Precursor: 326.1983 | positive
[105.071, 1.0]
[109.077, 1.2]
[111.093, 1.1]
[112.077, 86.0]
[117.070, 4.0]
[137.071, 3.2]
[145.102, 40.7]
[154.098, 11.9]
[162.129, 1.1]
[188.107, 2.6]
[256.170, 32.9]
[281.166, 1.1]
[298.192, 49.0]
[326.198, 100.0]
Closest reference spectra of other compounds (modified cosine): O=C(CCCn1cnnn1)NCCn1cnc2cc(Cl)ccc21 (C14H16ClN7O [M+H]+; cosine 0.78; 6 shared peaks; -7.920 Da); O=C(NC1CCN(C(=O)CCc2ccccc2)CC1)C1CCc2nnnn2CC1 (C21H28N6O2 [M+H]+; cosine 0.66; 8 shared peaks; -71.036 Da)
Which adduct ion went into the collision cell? [M+H]+
Anyone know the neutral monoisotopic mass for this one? 325.1903
From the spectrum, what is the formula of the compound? C18H23N5O
Write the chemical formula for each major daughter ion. 256.170 C17H22NO+, 145.102 C11H13+, 117.070 C9H9+, 112.077 C6H10NO+
Molecular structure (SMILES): CC1(c2ccccc2)CCCN1C(=O)C1CCc2nnnn2CC1
Instrument: Bruker timsTOF Pro 2
CE: 20 eV
CCS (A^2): 177.3
